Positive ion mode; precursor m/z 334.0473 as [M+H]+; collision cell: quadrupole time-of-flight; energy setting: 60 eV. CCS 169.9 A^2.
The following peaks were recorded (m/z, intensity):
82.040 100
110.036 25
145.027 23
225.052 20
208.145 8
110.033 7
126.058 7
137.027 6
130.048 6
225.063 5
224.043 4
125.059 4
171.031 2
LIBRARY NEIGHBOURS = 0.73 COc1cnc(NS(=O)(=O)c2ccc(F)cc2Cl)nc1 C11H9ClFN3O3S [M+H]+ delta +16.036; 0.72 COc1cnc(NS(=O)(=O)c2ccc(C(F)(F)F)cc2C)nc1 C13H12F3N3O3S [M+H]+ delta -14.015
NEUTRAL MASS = 333.0395
FORMULA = C12H10F3N3O3S
GROUPS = methoxy, sulfonamide, benzene ring, pyrimidine, trifluoromethyl
SMILES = c1cc(C(F)(F)F)ccc1S(=O)(=O)Nc1ncc(OC)cn1
